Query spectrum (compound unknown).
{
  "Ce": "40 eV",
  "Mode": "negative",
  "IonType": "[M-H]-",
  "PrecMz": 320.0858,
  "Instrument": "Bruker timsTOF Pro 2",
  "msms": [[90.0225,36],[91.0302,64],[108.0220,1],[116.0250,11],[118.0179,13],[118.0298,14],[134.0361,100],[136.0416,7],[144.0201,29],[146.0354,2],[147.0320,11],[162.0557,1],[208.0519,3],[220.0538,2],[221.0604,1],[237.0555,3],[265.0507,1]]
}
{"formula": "C15H13F2N3O3", "name": "4-cyano-N-{[2-(difluoromethoxy)-3-methoxyphenyl]methyl}-1H-pyrrole-2-carboxamide", "smiles": "COc1cccc(CNC(=O)c2cc(C#N)c[nH]2)c1OC(F)F"}
